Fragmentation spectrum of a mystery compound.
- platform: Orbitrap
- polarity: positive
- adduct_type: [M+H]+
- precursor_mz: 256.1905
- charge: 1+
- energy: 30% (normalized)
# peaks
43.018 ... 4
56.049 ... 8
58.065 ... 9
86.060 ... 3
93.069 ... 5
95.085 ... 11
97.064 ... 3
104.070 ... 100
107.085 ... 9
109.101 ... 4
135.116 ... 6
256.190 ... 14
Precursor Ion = C14H26NO3+
Fragments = 107.085 C8H11+; 104.070 C4H10NO2+; 95.085 C7H11+; 58.065 C3H8N+; 56.049 C3H6N+
Formula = C14H25NO3
Groups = alcohol; morpholine
Smiles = C=C(C)C1CCC(C)(O)C([N+]2([O-])CCOCC2)C1
